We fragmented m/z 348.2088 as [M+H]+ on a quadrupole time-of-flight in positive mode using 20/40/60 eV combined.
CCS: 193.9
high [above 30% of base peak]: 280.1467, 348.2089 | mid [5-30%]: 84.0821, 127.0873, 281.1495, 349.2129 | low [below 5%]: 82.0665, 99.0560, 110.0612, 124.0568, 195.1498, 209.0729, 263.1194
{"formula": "C19H26FN3O2", "precursor_ion": "C19H27FN3O2+", "fragments": "280.1467 C14H19FN3O2+; 127.0873 C6H11N2O+; 84.0821 C5H10N+", "neutral_losses": "C5H8 (isoprene (C5H8)) to 280.1467", "groups": "amide, tertiary amine, benzene ring, piperidine, aryl fluoride, prenyl", "smiles": "N(C(=O)C(=O)NC1CCN(CC=C(C)C)CC1)c1ccc(C)c(F)c1", "name": "N'-(3-fluoro-4-methylphenyl)-N-[1-(3-methylbut-2-en-1-yl)piperidin-4-yl]ethanediamide"}
